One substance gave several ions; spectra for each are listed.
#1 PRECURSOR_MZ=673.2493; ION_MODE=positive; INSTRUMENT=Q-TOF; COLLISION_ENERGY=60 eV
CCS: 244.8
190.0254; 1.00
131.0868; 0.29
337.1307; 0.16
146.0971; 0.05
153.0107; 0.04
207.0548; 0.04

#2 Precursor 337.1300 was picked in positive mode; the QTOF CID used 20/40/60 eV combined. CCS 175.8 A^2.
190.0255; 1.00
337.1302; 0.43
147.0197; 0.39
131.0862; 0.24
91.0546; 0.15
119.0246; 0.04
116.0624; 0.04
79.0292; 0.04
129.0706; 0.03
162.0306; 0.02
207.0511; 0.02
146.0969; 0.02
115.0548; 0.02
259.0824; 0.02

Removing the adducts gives 336.1210 from 673.2493 as [2M+H]+; 336.1227 from 337.1300 as [M+H]+.
formula	C18H16N4O3
fragments	from the [2M+H]+ precursor, 337.1307 C18H17N4O3+, 190.0254 C8H4N3O3+, 146.0971 C10H12N+, 131.0868 C10H11+
smiles	O=C(c1cnc2[nH]c(=O)[nH]c(=O)c2c1)N1CCCC1c1ccccc1
